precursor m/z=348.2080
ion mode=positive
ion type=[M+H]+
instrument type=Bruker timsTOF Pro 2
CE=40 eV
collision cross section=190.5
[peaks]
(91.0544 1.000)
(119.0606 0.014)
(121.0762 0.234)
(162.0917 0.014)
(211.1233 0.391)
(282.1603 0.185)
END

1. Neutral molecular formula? C22H25N3O
2. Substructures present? amide; benzene ring; pyrazole
3. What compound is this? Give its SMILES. O=C(NC1CCCc2c1cnn2Cc1ccccc1)C1CC2C=CC1C2
